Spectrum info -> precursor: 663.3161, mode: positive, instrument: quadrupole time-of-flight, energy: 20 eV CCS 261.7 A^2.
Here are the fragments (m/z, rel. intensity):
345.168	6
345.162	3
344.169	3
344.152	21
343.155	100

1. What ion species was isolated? [2M+Na]+
2. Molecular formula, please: C19H20N4O
3. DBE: 12
